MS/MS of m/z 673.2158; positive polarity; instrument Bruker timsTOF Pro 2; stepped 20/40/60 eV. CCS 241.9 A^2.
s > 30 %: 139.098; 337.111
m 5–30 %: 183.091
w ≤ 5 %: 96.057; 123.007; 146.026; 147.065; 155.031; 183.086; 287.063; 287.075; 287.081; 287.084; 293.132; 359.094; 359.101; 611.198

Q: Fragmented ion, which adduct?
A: [2M+H]+
Q: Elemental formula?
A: C12H15F3N4O4
Q: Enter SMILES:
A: COC(CC(=O)N1Cc2nnc(C)n2CC1C(=O)O)C(F)(F)F
